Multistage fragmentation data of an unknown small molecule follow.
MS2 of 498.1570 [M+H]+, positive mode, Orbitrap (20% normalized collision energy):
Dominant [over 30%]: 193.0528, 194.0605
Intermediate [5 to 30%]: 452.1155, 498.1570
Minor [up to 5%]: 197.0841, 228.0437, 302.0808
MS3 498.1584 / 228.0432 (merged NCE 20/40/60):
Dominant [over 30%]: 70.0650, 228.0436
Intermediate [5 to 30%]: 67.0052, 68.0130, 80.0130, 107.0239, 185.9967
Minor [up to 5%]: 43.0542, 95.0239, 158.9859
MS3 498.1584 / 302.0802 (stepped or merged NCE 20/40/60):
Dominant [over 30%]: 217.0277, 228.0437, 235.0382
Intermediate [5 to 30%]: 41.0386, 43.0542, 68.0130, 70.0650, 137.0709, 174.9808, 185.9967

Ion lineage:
C21H29ClN5O5S+, minus C13H19ClN2O2 gives C8H10N3O3S+
1. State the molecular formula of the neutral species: C21H28ClN5O5S
2. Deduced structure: CCCn1cc(C(=O)NCC(=O)OCC)c(S(=O)(=O)N2CCN(c3ccccc3Cl)CC2)n1
3. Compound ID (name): ETHYL 2-[(3-{[4-(2-CHLOROPHENYL)PIPERAZIN-1-YL]SULFONYL}-1-PROPYL-1H-PYRAZOL-4-YL)FORMAMIDO]ACETATE
